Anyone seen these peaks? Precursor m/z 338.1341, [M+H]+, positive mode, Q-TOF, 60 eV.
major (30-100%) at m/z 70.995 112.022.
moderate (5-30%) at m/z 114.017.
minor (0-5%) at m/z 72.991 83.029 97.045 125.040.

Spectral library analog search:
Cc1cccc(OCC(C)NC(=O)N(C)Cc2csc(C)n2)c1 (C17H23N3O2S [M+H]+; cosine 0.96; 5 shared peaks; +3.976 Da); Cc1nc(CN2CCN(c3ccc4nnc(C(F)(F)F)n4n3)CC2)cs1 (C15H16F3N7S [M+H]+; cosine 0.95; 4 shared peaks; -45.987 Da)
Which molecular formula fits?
C16H20FN3O2S
Can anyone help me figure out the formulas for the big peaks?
112.022 C5H6NS+
State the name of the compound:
1-[1-(2-fluorophenoxy)propan-2-yl]-3-methyl-3-[(2-methyl-1,3-thiazol-4-yl)methyl]urea
Top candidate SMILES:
c1sc(C)nc1CN(C)C(=O)NC(C)COc1ccccc1F
